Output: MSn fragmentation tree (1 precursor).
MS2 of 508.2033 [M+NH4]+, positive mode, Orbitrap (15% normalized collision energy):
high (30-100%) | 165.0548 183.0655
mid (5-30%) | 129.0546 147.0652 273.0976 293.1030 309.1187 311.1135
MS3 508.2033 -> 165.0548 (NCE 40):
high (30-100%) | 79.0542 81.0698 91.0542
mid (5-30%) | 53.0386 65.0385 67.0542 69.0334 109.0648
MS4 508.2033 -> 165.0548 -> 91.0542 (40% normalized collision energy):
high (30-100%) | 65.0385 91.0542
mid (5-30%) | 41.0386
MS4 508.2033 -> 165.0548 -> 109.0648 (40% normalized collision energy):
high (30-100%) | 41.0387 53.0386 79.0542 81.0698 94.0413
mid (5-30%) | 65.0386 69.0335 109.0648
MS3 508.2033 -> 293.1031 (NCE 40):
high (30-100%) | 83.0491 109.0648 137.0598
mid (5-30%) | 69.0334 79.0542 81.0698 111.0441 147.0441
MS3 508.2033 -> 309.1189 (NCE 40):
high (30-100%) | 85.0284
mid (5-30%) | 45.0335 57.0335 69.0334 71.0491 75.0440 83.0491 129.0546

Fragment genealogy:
C21H34NO13+ -(C12H25NO10)-> C9H9O3+ -(C2H2O3)-> C7H7+
C21H34NO13+ -(C12H25NO10)-> C9H9O3+ -(C2O2)-> C7H9O+
C21H34NO13+ -(C6H17NO7)-> C15H17O6+
C21H34NO13+ -(C9H13NO4)-> C12H21O9+
FORMULA: C21H30O13
NP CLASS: Terpenoids; Monoterpenoids; Iridoids monoterpenoids
SMILES: CC1=CC(=O)C2(OC3OC(C)C(O)C(O)C3O)C=COC(OC3OC(CO)C(O)C(O)C3O)C12
NAME: Teucardoside
REPORTED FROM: Teucrium polium, Teucrium hircanicum and 1 more
